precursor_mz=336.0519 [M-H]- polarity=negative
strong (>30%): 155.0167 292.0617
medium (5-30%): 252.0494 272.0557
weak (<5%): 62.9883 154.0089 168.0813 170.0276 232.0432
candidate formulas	C9H13F2N7OS2 (+0.2 ppm), C13H14F3NO4S (-1.1 ppm), C12H17Cl2N3O4 (-1.3 ppm), C16H13F2NO3S (+2.2 ppm); 46 CHNOPSFCl formulas within 5 ppm
formula	C13H14F3NO4S
precursor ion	C13H13F3NO4S-
fragments	292.0617 C12H13F3NO2S-; 272.0557 C12H12F2NO2S-; 155.0167 C7H7O2S-
smiles	N1(S(=O)(=O)c2cccc(C)c2)CCC(C(=O)O)(C(F)(F)F)C1
instrument	Orbitrap ID-X
collision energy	20% (normalized)
